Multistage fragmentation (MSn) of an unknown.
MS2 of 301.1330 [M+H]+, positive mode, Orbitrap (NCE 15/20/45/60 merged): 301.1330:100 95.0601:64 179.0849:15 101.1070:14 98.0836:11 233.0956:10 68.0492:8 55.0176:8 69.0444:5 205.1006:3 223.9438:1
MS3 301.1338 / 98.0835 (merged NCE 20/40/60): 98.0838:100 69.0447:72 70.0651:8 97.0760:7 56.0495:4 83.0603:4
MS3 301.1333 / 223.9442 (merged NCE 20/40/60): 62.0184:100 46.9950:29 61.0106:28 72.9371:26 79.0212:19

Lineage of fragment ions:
C12H21N4O3S+, minus C7H11N2O3S gives C5H10N2+
1. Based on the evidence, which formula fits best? C12H20N4O3S
2. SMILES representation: CC(C(=O)N1CCCN(S(C)(=O)=O)CC1)n1cccn1
